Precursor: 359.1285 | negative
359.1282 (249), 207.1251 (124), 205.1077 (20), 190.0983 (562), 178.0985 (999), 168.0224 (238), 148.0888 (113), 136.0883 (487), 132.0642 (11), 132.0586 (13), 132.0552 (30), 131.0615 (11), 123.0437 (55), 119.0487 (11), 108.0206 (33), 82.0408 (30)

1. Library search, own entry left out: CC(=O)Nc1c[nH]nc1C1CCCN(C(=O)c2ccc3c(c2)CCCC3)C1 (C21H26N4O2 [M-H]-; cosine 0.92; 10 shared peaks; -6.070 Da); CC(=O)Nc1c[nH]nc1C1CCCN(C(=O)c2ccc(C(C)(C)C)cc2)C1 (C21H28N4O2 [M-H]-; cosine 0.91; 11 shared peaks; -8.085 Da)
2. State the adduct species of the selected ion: [M-H]-
3. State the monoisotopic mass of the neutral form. 360.1353
4. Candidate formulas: C15H21F5O4 (-0.6 ppm), C18H21ClN4O2 (+1.3 ppm), C15H24F4O3S (-6.8 ppm); 92 CHNOPSFCl formulas within 10 ppm
5. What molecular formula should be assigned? C18H21ClN4O2
6. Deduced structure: CC(=O)Nc1c[nH]nc1C1CCCN(C(=O)c2ccc(C)c(Cl)c2)C1
7. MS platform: Bruker timsTOF Pro 2
8. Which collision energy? 40 eV
9. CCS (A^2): 185.6
